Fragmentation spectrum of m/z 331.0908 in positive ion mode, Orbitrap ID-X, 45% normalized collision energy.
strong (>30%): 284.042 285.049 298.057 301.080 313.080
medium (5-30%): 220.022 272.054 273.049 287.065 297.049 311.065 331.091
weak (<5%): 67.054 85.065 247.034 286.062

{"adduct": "[M+H]+", "neutral_mass": "330.0838", "fragments": "313.080 C17H14FN2OS+, 301.080 C16H14FN2OS+, 298.057 C16H11FN2OS+, 285.049 C15H10FN2OS+, 284.042 C15H9FN2OS+", "neutral_losses": "H2O (water) to 313.080, CH2O (formaldehyde) to 301.080", "formula": "C17H15FN2O2S", "rdbe": "11", "smiles": "O=c1[nH]c(C2CCOCC2)nc2cc(-c3ccc(F)cc3)sc12"}
